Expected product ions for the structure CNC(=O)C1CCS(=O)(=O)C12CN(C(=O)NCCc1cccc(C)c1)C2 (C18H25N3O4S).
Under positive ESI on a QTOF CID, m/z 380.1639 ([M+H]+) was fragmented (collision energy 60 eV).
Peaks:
major (above 30% of base peak): 94.066 [C6H8N+] 108.045 [C6H6NO+] 122.061 [C7H8NO+]. moderate (5-30%): 80.051 [C5H6N+] 93.058 [C6H7N+] 95.074 [C6H9N+] 97.011 [C5H5S+] 108.082 [C7H10N+] 110.061 [C6H8NO+] 119.086 [C9H11+] 136.076 [C8H10NO+] 137.084 [C8H11NO+] 139.087 [C7H11N2O+] 153.103 [C8H13N2O+]. minor (below 5%): 79.055 [C6H7+] 82.066 [C5H8N+] 91.055 [C7H7+] 96.083 [C6H10N+] 117.070 [C9H9+] 124.076 [C7H10NO+].
Collision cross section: 187.6
